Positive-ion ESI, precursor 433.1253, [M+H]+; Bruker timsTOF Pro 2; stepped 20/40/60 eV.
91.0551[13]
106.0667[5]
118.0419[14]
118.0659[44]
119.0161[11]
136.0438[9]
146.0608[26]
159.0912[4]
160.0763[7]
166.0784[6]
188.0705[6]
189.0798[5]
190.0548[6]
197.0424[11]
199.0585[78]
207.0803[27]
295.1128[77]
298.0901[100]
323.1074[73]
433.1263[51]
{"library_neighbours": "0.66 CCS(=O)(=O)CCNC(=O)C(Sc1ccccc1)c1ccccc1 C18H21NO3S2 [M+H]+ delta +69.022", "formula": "C21H24N2O4S2", "precursor_ion": "C21H25N2O4S2+", "fragments": "323.1074 C15H19N2O4S+, 298.0901 C17H16NO2S+, 199.0585 C13H11S+", "smiles": "O=C(CCNC(=O)C(Sc1ccccc1)c1ccccc1)NC1CCS(=O)(=O)C1"}
